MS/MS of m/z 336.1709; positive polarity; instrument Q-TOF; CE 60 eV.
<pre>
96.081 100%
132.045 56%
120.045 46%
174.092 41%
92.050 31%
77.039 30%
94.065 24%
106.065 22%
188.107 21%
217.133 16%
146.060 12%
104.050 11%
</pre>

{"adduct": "[M+H]+", "candidate_formulas": "C20H21N3O2 (+0.7 ppm), C15H24F3N3S (-2.0 ppm), C18H26NO3P (-4.2 ppm), C10H22FN9OS (-4.7 ppm); 37 CHNOPSFCl formulas within 10 ppm", "formula": "C20H21N3O2", "fragments": "174.092 C11H12NO+; 132.045 C8H6NO+; 120.045 C7H6NO+; 96.081 C6H10N+; 92.050 C6H6N+", "smiles": "O=C(Nc1ccccc1)C1CCN(Cc2nc3ccccc3o2)CC1"}
